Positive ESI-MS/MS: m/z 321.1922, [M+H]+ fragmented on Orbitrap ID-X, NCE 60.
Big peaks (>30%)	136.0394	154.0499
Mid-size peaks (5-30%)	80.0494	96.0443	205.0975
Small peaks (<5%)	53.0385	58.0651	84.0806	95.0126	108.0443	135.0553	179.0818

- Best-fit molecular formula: C16H24N4O3
- Assign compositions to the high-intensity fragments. 205.0975 C11H13N2O2+; 136.0394 C7H6NO2+; 80.0494 C5H6N+
- Write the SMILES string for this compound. CCNC(=O)CN1CCCN(C(=O)c2cccn(C)c2=O)CC1
